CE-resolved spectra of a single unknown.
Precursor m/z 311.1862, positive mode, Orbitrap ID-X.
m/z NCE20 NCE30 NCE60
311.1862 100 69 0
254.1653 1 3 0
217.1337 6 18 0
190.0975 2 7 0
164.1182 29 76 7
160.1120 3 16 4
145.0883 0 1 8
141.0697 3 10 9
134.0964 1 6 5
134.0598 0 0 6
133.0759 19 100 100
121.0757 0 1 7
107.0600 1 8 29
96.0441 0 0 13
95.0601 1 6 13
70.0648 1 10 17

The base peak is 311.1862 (C18H23N4O+) when the collision energy is low and 133.0759 (C8H9N2+) when it is high.
{"adduct": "[M+H]+", "fragments": "217.1337 C13H17N2O+; 164.1182 C9H14N3+; 133.0759 C8H9N2+; 107.0600 C6H7N2+; 96.0441 C5H6NO+; 95.0601 C5H7N2+; 70.0648 C4H8N+", "formula": "C18H22N4O", "smiles": "Cc1ccc(NC(=O)N(C)C2CN(c3ccccn3)C2)cc1C"}
